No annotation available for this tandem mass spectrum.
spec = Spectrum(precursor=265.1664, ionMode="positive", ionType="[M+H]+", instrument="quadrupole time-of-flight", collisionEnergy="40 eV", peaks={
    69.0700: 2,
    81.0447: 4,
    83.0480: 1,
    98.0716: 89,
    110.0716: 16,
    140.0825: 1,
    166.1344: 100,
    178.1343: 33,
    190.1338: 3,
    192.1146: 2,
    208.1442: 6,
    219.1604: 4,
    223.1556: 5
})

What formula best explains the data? C13H20N4O2. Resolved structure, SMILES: CC(=O)NCC(=O)Nc1cc(C2CCCC2)nn1C. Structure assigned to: N-(3-cyclopentyl-1-methyl-1H-pyrazol-5-yl)-2-acetamidoacetamide.
